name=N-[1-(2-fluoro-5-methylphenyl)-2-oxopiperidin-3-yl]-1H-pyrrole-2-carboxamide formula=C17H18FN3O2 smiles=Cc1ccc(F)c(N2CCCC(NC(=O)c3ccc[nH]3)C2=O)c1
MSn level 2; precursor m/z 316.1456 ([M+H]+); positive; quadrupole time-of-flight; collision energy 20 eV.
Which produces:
Minor (up to 5%): 94.0305 298.1355 [C17H17FN3O+]. Intermediate (5 to 30%): 178.1032 [C11H13FN+] 316.1468 [C17H19FN3O2+]. Dominant (over 30%): 223.1246 [C12H16FN2O+] 249.1037 [C13H14FN2O2+].
Collision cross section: 173.8
